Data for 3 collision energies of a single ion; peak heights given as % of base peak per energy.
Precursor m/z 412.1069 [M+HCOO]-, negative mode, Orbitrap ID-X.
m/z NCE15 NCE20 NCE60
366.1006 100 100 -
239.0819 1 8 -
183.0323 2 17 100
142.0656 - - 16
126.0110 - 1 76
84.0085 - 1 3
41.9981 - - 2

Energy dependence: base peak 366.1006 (C20H17ClN3O2-) at low CE -> 183.0323 (C8H8ClN2O-) at high CE.
Q: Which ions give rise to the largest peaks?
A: 366.1006 C20H17ClN3O2-; 183.0323 C8H8ClN2O-; 142.0656 C10H8N-; 126.0110 C6H5ClN-
Q: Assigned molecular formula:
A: C20H18ClN3O2
Q: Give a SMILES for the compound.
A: O=C(CCc1ccc2ccccc2n1)NCC(=O)Nc1ccc(Cl)cc1
